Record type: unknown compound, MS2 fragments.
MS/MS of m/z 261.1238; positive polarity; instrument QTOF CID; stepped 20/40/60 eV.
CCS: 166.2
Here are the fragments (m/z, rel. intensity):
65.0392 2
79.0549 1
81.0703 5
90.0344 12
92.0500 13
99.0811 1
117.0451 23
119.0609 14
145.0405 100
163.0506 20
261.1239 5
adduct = [M+H]+
formula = C14H16N2O3
smiles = O=C(OCC1CCCOC1)c1cccc2[nH]ncc12
name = (oxan-3-yl)methyl 1H-indazole-4-carboxylate
